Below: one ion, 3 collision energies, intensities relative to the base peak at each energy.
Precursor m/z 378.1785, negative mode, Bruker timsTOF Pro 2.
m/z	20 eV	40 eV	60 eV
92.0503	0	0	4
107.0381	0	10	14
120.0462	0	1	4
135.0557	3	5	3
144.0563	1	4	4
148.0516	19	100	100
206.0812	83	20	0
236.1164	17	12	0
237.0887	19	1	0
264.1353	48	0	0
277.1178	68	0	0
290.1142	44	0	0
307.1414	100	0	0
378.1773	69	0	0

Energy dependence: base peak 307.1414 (C14H19N4O4-) at low CE -> 148.0516 (C7H6N3O-) at high CE.
ADDUCT: [M-H]-
FRAGMENTS: 307.1414 C14H19N4O4-; 290.1142 C14H16N3O4-; 277.1178 C14H17N2O4-; 264.1353 C13H18N3O3-; 236.1164 C10H14N5O2-; 148.0516 C7H6N3O-
FORMULA: C17H25N5O5
SMILES: CCNC(=O)NC(=O)Cn1nc2c(cc1=O)CN(C(=O)OC(C)(C)C)CC2
